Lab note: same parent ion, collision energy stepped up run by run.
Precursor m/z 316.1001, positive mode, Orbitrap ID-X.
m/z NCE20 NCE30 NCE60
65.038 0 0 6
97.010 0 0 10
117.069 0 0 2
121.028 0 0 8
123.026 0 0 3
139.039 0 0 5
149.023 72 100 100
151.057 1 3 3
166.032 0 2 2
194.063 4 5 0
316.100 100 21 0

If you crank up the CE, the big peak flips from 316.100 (C17H18NO3S+) to 149.023 (C8H5O3+).
{"adduct": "[M+H]+", "fragments": "149.023 C8H5O3+, 97.010 C5H5S+", "formula": "C17H17NO3S", "smiles": "O=C(c1ccc2c(c1)OCO2)N1CCC(c2cccs2)CC1"}
